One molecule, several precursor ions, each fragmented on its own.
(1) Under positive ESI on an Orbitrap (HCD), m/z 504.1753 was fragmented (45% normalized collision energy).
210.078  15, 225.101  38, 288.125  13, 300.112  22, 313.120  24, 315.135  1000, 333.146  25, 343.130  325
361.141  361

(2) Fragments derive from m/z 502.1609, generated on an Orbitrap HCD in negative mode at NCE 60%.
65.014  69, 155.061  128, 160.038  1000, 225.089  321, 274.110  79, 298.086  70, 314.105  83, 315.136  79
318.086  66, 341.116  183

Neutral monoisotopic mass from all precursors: 503.1680 from 504.1753 as [M+H]+; 503.1682 from 502.1609 as [M-H]-.
Q: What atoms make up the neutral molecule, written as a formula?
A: C26H20F3N7O
Q: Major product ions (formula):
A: from the [M-H]- precursor, 315.136 C18H15N6-; 314.105 C18H12N5O-; 225.089 C11H9N6-; 160.038 C7H5F3N-
Q: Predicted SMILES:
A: Cc1ccc(C(=O)Nc2cccc(C(F)(F)F)c2)cc1Nc1nc(-c2cccnc2)nc2c1cnn2C
Q: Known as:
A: NVP-BHG712
